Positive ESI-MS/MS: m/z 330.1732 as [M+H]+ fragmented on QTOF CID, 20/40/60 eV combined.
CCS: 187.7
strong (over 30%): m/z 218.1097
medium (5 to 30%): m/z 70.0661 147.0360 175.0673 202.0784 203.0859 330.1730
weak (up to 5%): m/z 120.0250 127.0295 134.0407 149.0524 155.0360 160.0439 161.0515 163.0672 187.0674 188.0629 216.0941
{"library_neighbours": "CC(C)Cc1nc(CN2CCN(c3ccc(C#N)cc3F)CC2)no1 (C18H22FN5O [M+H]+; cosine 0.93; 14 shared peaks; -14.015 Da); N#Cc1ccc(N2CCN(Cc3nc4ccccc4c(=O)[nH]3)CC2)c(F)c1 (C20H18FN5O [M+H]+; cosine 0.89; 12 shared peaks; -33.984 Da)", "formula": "C17H20FN5O", "smiles": "CC(C)c1nc(CN2CCN(c3ccc(C#N)cc3F)CC2)no1", "name": "3-fluoro-4-(4-{[5-(propan-2-yl)-1,2,4-oxadiazol-3-yl]methyl}piperazin-1-yl)benzonitrile"}
